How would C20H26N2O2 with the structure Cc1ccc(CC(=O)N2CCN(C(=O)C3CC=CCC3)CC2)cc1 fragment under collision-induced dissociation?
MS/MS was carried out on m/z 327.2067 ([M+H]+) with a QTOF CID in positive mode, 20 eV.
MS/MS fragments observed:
BIG PEAKS [above 30% of base peak]: 219.1499 [C13H19N2O+]	327.2079 [C20H27N2O2+]. MID-SIZE PEAKS [5-30%]: 87.0927 [C4H11N2+]	195.1497 [C11H19N2O+]. SMALL PEAKS [below 5%]: 81.0709 [C6H9+]	105.0707 [C8H9+].
Ion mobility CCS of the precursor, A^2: 182.1
